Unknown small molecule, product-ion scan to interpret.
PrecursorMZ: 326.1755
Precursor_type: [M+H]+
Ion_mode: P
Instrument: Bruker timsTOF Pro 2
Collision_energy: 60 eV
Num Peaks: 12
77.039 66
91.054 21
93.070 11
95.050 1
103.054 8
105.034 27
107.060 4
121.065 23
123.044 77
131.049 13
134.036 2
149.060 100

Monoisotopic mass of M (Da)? 325.1678. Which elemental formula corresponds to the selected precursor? C20H24NO3+. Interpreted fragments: 149.060 C9H9O2+, 123.044 C7H7O2+, 77.039 C6H5+. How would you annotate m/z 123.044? C7H7O2+. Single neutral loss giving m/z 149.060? C11H15NO. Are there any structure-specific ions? 91.054 = benzyl/tropylium, 77.039 = phenyl. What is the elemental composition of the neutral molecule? C20H23NO3. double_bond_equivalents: 10. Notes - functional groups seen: secondary amine; benzene ring. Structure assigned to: [(2,3-dihydro-1,4-benzodioxin-6-yl)methyl]({[(2S,3R)-2-phenyloxolan-3-yl]methyl})amine. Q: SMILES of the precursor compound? C1COC(c2ccccc2)C1CNCc1ccc2c(c1)OCCO2.
